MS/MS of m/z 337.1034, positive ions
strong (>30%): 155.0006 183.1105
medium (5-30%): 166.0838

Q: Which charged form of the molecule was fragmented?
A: [M+H]+
Q: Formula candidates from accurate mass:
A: C10H13N10O2P (+0.2 ppm), C13H16ClF3N4O (-1.0 ppm), C16H15ClF2N4 (+2.4 ppm), C9H17FN8OS2 (+3.1 ppm), C24H13FO (+3.2 ppm); 47 CHNOPSFCl formulas within 5 ppm
Q: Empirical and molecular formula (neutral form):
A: C13H16ClF3N4O
Q: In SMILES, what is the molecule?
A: O=C(NCC1CCN(CC(F)(F)F)C1)Nc1cncc(Cl)c1
Q: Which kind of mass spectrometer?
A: Orbitrap ID-X
Q: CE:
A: NCE 30
